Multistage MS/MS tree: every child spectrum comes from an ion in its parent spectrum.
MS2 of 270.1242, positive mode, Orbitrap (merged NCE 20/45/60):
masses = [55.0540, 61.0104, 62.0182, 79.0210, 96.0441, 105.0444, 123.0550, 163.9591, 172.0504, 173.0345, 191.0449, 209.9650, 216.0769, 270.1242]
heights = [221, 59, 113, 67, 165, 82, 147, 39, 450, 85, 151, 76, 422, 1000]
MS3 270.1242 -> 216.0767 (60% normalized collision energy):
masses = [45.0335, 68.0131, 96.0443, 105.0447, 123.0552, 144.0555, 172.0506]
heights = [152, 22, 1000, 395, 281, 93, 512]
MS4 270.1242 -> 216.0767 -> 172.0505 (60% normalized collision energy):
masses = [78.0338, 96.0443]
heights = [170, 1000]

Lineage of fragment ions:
C15H16N3O2+ -(C4H6)-> C11H10N3O2+ -(C2H4O)-> C9H6N3O+
- State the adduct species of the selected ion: [M+H-H2O]+
- Neutral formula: C15H17N3O3
- Tentative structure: O=C(c1cnc2ccccn2c1=O)N(CCO)C1CCC1
